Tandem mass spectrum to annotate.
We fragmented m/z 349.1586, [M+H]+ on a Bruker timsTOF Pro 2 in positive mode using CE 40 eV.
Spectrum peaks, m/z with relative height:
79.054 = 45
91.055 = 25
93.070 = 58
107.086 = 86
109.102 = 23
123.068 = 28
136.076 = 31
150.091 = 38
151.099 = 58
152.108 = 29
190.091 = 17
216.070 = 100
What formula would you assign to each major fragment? 216.070 C9H14NO3S+, 151.099 C9H13NO+, 107.086 C8H11+, 93.070 C7H9+, 79.054 C6H7+
Propose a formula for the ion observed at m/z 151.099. C9H13NO+
Write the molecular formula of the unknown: C18H24N2O3S
Rings/DBs: 8
What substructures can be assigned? urea, benzene ring, piperidine
Molecular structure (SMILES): C1CCN(C(=O)NCC(=C)c2ccccc2)CC12CCS(=O)(=O)C2
